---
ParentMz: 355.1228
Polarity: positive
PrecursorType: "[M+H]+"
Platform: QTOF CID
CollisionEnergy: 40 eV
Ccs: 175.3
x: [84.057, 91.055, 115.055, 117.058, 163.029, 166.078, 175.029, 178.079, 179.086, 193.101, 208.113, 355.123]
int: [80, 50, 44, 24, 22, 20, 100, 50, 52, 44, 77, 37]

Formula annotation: C18H18N4O2S. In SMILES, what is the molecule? Cn1nncc1S(=O)(=O)N1Cc2ccccc2C(c2ccccc2)C1. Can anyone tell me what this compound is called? 2-[(1-methyl-1H-1,2,3-triazol-5-yl)sulfonyl]-4-phenyl-1,2,3,4-tetrahydroisoquinoline.
